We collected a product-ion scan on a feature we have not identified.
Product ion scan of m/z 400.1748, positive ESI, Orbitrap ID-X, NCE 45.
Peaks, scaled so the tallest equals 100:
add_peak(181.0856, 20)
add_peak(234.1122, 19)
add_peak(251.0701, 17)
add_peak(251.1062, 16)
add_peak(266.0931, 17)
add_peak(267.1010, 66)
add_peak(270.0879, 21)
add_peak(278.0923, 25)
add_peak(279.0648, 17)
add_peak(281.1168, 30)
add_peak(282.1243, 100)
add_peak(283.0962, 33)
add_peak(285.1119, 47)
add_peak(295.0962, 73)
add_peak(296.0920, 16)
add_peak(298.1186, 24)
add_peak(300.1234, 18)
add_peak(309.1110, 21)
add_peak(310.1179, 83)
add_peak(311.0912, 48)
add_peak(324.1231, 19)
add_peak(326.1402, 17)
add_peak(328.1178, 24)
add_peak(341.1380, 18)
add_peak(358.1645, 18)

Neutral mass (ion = [M+H]+): 400.1748 - 1.0073 = 399.1675 Da.
Of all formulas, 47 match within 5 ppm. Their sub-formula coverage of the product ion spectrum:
C14H29N3O8S 0.0 ppm, 93%
C16H26N5O5P +0.9 ppm, 90%
C22H25NO6 -1.7 ppm, 96%
C15H22FN7O5 +2.2 ppm, 98%
C11H27ClN9O3P +3.1 ppm, 88%
Tie-break: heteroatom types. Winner C22H25NO6 (-1.7 ppm, RDBE 11); runner-up C15H22FN7O5 needs more element kinds.
Breaking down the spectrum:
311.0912 C18H15O5+, loss of C4H11NO
310.1179 C19H18O4+, loss of C3H8NO2
295.0962 C18H15O4+, loss of C4H11NO2
285.1119 C17H17O4+, loss of C5H9NO2
283.0962 C17H15O4+, loss of C5H11NO2
282.1243 C18H18O3+, loss of C4H8NO3
281.1168 C18H17O3+, loss of C4H9NO3
278.0923 C18H14O3+, loss of C4H12NO3
267.1010 C17H15O3+, loss of C5H11NO3
Substructures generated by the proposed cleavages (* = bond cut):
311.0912 *Cc1cc(OC)c(OC)c(OC)c1-c1ccc(OC)c(=O)cc1*
Biosynthetic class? Alkaloids; Tyrosine alkaloids; Phenethylisoquinoline alkaloids
Best-known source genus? Colchicum
Which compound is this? colchicine, C22H25NO6, SMILES COc1cc2c(c(OC)c1OC)-c1ccc(OC)c(=O)cc1C(NC(C)=O)CC2.
